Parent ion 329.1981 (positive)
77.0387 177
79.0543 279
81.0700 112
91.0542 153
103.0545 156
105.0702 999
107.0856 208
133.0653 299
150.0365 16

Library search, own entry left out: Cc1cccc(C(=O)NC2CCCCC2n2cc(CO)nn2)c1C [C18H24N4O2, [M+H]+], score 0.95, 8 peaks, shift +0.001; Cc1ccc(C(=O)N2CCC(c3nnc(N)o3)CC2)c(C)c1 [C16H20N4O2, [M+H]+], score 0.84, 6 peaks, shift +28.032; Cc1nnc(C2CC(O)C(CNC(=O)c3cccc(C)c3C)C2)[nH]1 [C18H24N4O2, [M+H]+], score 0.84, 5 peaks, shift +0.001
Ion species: [M+H]+
What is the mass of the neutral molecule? 328.1899
From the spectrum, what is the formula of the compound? C18H24N4O2
Anything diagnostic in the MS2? 77.0387 = phenyl
Top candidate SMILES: Cc1ccc(C)c(C(=O)NC2CCCCC2n2cc(CO)nn2)c1
Instrument: Bruker timsTOF Pro 2
Which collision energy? 60 eV
CCS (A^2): 182.9
